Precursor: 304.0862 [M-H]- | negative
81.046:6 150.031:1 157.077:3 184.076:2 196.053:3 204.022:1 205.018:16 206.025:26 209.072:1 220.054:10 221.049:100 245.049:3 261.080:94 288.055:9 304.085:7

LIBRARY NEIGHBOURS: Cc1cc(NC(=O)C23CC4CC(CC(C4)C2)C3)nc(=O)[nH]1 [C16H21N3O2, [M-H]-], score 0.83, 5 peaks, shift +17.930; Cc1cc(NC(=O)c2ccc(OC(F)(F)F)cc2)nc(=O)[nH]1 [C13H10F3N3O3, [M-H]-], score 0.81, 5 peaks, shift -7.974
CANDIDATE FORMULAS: C8H15F4N5OS (+0.4 ppm), C8H16ClN9S (-1.0 ppm), C15H16ClN3O2 (+1.2 ppm), C13H20FNO2S2 (+5.0 ppm), C8H10F3N9O (-8.4 ppm); 50 CHNOPSFCl formulas within 10 ppm
FORMULA: C15H16ClN3O2
FRAGMENTS: 288.055 C14H11ClN3O2-; 196.053 C10H11ClNO-; 81.046 C4H5N2-
SMILES: CC(C)c1ccc(C(=O)Nc2cc(C)[nH]c(=O)n2)cc1Cl
NAME: 3-chloro-N-(6-methyl-2-oxo-1,2-dihydropyrimidin-4-yl)-4-(propan-2-yl)benzamide
INSTRUMENT: Bruker timsTOF Pro 2
COLLISION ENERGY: 40 eV
CCS: 177.5
